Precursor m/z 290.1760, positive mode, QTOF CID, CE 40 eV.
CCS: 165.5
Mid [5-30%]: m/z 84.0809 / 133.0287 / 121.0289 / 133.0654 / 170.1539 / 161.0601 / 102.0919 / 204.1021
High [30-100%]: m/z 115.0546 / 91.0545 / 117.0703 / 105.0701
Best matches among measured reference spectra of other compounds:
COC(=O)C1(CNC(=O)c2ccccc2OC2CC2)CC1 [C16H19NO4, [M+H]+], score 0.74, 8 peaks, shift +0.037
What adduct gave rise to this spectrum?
[M+H]+
What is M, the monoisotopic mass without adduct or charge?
289.1678
Provide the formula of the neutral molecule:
C17H23NO3
Assigned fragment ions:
133.0654 C9H9O+, 133.0287 C8H5O2+, 121.0289 C7H5O2+, 117.0703 C9H9+, 115.0546 C9H7+, 105.0701 C8H9+, 91.0545 C7H7+, 84.0809 C5H10N+
Count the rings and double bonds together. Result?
7
Which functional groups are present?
amide, benzene ring, morpholine
Any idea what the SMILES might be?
CC1N(C(=O)c2ccccc2OC2CC2)CCOC1(C)C
